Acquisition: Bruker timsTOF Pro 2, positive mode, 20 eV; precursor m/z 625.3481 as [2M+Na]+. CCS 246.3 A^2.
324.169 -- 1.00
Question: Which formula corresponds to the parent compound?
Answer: C17H23N3O2
Question: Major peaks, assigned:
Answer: 324.169 C17H23N3NaO2+
